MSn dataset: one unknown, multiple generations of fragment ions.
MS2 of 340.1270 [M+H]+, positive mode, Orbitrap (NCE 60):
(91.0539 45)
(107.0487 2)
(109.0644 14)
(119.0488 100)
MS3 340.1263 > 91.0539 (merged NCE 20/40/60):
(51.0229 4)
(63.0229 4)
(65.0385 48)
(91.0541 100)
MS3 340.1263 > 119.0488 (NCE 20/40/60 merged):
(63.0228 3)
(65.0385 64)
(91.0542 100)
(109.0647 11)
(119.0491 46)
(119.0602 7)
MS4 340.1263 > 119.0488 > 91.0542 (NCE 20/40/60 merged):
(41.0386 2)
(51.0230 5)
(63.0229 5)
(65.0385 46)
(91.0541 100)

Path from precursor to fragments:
C16H17F3N3O2+ -(C9H10F3N3O2)-> C7H7+
C16H17F3N3O2+ -(C8H10F3N3O)-> C8H7O+ -(CO)-> C7H7+
So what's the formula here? C16H16F3N3O2. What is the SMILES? Cc1ccccc1C(=O)N1CCCC(c2nnc(C(F)(F)F)o2)C1.
